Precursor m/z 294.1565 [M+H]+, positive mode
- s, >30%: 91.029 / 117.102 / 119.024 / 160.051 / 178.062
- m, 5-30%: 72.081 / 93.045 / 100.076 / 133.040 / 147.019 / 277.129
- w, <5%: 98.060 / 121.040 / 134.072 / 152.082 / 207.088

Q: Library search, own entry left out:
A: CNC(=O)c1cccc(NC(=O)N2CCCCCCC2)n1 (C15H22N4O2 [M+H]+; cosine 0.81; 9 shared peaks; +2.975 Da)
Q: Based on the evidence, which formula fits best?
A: C13H19N5O3
Q: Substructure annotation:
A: amide, urea, pyridine
Q: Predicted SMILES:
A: CNC(=O)c1cccc(NC(=O)NCC(C)(C)C(N)=O)n1
Q: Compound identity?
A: 6-{[(2-carbamoyl-2,2-dimethylethyl)carbamoyl]amino}-N-methylpyridine-2-carboxamide
Q: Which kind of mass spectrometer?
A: Bruker timsTOF Pro 2
Q: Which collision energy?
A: stepped 20/40/60 eV
Q: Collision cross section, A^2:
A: 169.0
